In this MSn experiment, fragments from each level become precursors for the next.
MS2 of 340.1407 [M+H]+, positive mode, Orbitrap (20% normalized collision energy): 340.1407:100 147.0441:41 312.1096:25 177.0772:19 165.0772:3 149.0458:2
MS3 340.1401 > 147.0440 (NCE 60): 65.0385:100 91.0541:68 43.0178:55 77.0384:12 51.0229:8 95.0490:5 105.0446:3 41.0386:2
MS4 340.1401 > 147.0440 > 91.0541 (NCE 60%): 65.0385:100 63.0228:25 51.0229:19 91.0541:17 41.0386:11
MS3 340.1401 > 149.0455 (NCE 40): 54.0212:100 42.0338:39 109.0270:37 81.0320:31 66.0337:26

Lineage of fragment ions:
C17H18N5O3+ -(C8H11N5O)-> C9H7O2+ -(C2O2)-> C7H7+
C17H18N5O3+ -(C11H13NO2)-> C6H5N4O+
{"formula": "C17H17N5O3", "smiles": "CCOc1nccn2c(CNC(=O)c3ccc(C(C)=O)cc3)nnc12"}
